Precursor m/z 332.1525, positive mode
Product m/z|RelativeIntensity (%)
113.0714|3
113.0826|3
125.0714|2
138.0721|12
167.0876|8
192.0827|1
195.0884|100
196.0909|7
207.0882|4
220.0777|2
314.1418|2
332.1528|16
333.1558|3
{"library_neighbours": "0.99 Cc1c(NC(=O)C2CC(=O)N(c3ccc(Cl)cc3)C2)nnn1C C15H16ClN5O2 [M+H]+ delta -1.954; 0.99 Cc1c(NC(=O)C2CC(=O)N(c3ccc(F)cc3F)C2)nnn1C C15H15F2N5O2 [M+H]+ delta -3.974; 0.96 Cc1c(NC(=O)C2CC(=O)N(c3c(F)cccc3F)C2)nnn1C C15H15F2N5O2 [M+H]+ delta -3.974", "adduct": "[M+H]+", "neutral_mass": "331.1445", "candidate_formulas": "C16H18FN5O2 (+2.3 ppm), C11H19ClFN9 (+4.9 ppm), C11H24F2N3O4P (-6.1 ppm), C18H21NO5 (+9.8 ppm); 47 CHNOPSFCl formulas within 10 ppm", "formula": "C16H18FN5O2", "fragments": "207.0882 C9H11N4O2+, 195.0884 C8H11N4O2+, 138.0721 C8H9FN+", "smiles": "c1cc(N2CC(C(=O)Nc3nnn(C)c3C)CC2=O)cc(C)c1F", "instrument": "Bruker timsTOF Pro 2", "collision_energy": "20 eV", "ccs": "179.8"}
